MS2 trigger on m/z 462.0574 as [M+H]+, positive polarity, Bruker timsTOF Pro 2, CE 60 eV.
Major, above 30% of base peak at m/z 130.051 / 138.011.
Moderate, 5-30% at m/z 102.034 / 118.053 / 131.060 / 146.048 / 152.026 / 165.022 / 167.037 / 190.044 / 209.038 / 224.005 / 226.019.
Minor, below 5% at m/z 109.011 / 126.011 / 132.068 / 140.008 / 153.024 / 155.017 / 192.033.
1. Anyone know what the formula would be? C18H16ClN7O2S2
2. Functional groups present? thioether; benzene ring; aryl chloride
3. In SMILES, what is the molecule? Cn1c(SCc2nnnn2-c2ccc(S(C)(=O)=O)cc2)nnc1-c1ccccc1Cl
